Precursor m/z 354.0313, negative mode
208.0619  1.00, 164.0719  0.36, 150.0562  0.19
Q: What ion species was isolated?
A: [M-H]-
Q: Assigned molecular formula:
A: C16H15Cl2NO4
Q: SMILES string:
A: COC(=O)C1=C(C)NC(C)=C(C(=O)O)C1c1cccc(Cl)c1Cl
Q: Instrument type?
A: Orbitrap ID-X
Q: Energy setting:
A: 20% (normalized)
